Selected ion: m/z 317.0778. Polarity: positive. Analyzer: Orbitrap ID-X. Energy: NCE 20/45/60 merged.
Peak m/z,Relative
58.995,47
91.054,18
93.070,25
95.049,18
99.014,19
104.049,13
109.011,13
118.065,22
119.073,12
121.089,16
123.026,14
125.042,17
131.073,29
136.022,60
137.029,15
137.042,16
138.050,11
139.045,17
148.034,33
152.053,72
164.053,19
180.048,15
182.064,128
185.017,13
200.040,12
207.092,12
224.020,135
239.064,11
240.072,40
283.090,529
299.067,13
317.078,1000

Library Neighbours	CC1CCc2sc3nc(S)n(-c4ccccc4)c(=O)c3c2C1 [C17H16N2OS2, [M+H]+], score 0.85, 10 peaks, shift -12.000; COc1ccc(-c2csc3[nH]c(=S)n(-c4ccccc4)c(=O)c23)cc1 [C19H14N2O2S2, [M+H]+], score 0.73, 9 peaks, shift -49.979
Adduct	[M+H]+
Candidate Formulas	C16H16N2OS2 (+0.4 ppm), C13H12ClF3N4 (+0.8 ppm), C11H9ClN10 (+1.6 ppm), C9H13F4N4O2P (-2.2 ppm), C13H14F6S (-4.8 ppm); 35 CHNOPSFCl formulas within 5 ppm
Formula	C16H16N2OS2
Fragments	224.020 C10H10NOS2+
Smiles	CC(C)Cc1csc2[nH]c(=S)n(-c3ccccc3)c(=O)c12
